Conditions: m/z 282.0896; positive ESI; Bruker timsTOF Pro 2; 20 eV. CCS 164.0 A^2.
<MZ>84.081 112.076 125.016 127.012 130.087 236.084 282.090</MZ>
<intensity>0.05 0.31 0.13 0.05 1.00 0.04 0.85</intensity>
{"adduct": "[M+H]+", "formula": "C14H16ClNO3", "smiles": "O=C(O)C1CCN(C(=O)Cc2cccc(Cl)c2)CC1"}
